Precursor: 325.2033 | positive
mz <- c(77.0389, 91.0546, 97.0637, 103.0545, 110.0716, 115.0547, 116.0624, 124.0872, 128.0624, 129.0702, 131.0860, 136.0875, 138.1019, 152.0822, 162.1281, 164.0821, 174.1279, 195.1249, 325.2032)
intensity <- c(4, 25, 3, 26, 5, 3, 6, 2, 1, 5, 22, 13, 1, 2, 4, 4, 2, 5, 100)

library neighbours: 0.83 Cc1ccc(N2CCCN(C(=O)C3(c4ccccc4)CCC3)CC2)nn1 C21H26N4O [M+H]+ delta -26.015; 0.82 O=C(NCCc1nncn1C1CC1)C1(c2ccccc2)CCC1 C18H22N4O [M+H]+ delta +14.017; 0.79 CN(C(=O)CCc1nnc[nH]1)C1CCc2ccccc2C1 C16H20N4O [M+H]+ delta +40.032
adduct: [M+H]+
formula: C19H24N4O
fragments: 195.1249 C9H15N4O+, 136.0875 C7H10N3+, 131.0860 C10H11+, 129.0702 C10H9+, 116.0624 C9H8+, 110.0716 C5H8N3+, 103.0545 C8H7+, 91.0546 C7H7+
groups: amide, benzene ring
smiles: Cc1nnc2n1CC(C(=O)N(C)CC1(c3ccccc3)CC1)CC2
instrument: Bruker timsTOF Pro 2
collision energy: 20/40/60 eV combined
ccs: 175.7
